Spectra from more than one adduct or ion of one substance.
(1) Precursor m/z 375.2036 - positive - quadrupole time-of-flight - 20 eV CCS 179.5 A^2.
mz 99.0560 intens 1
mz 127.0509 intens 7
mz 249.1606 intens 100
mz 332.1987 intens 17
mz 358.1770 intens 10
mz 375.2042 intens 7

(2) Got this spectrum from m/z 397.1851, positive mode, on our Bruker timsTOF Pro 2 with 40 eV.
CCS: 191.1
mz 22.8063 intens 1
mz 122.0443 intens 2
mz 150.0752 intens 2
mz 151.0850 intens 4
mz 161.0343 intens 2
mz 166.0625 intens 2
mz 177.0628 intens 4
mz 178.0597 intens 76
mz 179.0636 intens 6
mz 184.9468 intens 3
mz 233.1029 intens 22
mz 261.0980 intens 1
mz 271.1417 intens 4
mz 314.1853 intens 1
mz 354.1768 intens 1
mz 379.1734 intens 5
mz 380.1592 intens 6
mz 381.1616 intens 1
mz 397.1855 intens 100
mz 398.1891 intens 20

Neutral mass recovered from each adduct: 374.1963 from 375.2036 as [M+H]+; 374.1959 from 397.1851 as [M+Na]+.
{"formula": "C19H26N4O4", "fragments": "from the [M+H]+ precursor, 358.1770 C19H24N3O4+; 332.1987 C18H26N3O3+; 249.1606 C14H21N2O2+; 127.0509 C5H7N2O2+", "smiles": "Cc1cc(C)cc(OCC(=O)N2CCN(C(=O)C3(NC(N)=O)CC3)CC2)c1"}
